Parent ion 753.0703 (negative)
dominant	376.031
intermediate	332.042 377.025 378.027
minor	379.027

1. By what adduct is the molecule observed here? [2M-H]-
2. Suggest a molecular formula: C16H16BrN3O3
3. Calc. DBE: 10
4. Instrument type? Bruker timsTOF Pro 2
5. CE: stepped 20/40 eV
6. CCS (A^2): 250.4
